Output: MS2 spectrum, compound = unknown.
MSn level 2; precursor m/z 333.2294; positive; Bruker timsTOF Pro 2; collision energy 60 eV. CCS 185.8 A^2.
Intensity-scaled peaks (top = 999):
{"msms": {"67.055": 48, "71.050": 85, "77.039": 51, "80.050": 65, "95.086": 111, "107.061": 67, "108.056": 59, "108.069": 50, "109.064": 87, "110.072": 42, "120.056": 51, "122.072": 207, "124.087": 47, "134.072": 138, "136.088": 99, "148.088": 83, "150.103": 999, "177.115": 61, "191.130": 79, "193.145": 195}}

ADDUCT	[M+H]+
FORMULA	C18H28N4O2
SMILES	CCC1OCCCC1C(=O)N1CCN(c2cc(C3CC3)n[nH]2)CC1
